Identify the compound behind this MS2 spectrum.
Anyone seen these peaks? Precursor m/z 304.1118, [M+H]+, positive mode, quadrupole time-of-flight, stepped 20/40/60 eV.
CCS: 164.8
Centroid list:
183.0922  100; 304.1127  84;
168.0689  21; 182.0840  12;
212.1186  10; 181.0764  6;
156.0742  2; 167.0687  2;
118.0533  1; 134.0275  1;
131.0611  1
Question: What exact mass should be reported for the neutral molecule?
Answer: 303.1041
Question: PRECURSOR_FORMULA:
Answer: C15H18N3O2S+
Question: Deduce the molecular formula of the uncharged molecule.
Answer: C15H17N3O2S
Question: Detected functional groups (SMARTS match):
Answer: aniline nitrogen; sulfonamide; benzene ring; pyridine
Question: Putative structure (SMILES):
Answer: c1ccc(N)c(-c2cccc(CN3CCCS3(=O)=O)c2)n1
